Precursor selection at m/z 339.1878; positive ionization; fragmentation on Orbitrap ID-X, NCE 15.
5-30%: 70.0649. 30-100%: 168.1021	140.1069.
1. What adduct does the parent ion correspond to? [M+H]+
2. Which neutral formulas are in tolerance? C18H24F2N2O2 (-0.2 ppm), C19H28FO2P (-1.7 ppm), C21H26N2S (-3.4 ppm); 17 CHNOPSFCl formulas within 5 ppm
3. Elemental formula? C18H24F2N2O2
4. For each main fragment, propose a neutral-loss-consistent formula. 168.1021 C9H14NO2+, 140.1069 C8H14NO+, 70.0649 C4H8N+
5. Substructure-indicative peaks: 70.0649 = pyrrolinium (proline/pyrrolidine immonium)
6. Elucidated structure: CCN(Cc1c(F)cccc1F)C(=O)C1CCCN1C(=O)C(C)C
